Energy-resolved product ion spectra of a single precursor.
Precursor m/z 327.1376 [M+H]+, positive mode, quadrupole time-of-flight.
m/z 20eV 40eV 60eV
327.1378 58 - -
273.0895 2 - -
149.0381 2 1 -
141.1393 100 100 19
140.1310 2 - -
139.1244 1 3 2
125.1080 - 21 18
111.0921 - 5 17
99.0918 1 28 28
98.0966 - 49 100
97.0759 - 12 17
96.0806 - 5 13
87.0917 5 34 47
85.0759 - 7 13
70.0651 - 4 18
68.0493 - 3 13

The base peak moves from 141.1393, C8H17N2+, at the lowest energy to 98.0966, C6H12N+, at the highest.
fragments: 141.1393 C8H17N2+, 125.1080 C7H13N2+, 111.0921 C6H11N2+, 99.0918 C5H11N2+, 98.0966 C6H12N+, 97.0759 C5H9N2+, 96.0806 C6H10N+, 87.0917 C4H11N2+
formula: C15H22N2O4S
name: 2-{[4-(cyclopropylmethyl)piperazin-1-yl]sulfonyl}-3-methoxyphenol
smiles: COc1cccc(O)c1S(=O)(=O)N1CCN(CC2CC2)CC1
